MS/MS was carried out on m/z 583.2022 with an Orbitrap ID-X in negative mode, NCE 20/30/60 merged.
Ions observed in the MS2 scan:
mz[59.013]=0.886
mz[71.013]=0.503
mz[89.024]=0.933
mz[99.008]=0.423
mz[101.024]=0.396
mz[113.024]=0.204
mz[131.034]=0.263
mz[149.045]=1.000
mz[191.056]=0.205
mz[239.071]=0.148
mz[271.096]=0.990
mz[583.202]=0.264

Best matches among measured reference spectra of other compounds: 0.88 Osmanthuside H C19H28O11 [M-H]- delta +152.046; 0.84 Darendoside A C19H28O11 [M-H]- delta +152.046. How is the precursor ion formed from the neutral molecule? [M-H]-. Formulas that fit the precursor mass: C16H38ClN8O11P (+1.5 ppm), C27H36O14 (-1.8 ppm), C23H47Cl2O8PS (-2.0 ppm), C29H39ClF2N2O2S2 (-2.5 ppm), C32H32F4N2O2S (-4.4 ppm); 333 CHNOPSFCl formulas within 5 ppm. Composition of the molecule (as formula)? C27H36O14. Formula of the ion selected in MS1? C27H35O14-. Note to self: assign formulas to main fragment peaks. 271.096 C16H15O4-, 149.045 C5H9O5-, 131.034 C5H7O4-, 101.024 C4H5O3-, 99.008 C4H3O3-, 89.024 C3H5O3-, 71.013 C3H3O2-, 59.013 C2H3O2-. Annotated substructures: alcohol, methoxy, glycoside, benzene ring. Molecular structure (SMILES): OC1C(OC(C)(C)C2Cc3c(cc4oc(C)cc(=O)c4c3OC)O2)OC(COC2OCC(O)(CO)C2O)C(O)C1O.
